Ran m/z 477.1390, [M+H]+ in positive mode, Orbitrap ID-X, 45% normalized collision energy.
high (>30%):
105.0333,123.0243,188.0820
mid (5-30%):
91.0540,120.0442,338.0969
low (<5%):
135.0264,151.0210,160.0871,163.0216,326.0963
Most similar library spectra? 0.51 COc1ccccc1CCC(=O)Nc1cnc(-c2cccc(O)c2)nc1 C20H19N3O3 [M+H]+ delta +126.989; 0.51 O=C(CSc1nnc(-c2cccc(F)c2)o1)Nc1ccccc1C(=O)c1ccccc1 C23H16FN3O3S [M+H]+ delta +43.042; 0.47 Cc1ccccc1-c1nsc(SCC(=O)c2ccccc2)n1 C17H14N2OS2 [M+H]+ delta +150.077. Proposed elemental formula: C25H21FN4O3S. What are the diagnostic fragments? 105.0333 = benzoyl. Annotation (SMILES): COc1ccccc1-n1c(CNC(=O)c2ccccc2F)nnc1SCC(=O)c1ccccc1.
